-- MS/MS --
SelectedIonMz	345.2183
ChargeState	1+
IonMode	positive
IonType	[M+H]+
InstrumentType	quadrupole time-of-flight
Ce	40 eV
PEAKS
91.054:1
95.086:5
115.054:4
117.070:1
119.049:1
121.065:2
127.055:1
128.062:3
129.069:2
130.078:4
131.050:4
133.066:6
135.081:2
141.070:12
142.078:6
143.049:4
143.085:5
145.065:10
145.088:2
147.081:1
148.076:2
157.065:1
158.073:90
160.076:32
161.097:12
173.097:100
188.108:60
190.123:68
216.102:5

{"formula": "C20H28N2O3", "fragments": "190.123 C12H16NO+, 173.097 C12H13O+, 158.073 C11H10O+", "name": "N-(2-ethyloxan-4-yl)-6'-methoxy-2',3'-dihydro-1'H-spiro[cyclopropane-1,4'-isoquinoline]-2'-carboxamide", "smiles": "C1CC12CN(C(=O)NC1CCOC(CC)C1)Cc1ccc(OC)cc12"}
